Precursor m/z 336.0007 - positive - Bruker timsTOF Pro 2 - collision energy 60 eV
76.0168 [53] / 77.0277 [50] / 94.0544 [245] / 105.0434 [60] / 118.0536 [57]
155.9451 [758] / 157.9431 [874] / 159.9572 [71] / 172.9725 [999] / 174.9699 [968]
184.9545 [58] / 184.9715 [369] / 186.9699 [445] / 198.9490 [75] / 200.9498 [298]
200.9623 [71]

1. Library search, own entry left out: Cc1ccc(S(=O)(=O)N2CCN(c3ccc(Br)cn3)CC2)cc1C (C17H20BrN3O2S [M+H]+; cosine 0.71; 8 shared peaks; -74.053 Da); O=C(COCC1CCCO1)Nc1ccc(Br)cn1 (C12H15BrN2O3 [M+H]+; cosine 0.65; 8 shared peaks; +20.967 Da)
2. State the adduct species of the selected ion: [M+H]+
3. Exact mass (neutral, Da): 334.9939
4. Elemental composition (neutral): C10H14BrN3O3S
5. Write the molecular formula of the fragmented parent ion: C10H15BrN3O3S+
6. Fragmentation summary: 198.9490 C6H4BrN2O+, 184.9715 C6H6BrN2+, 155.9451 C5H3BrN+
7. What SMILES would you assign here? O=S(=O)(CC)N(C)CC(=O)Nc1ccc(Br)cn1
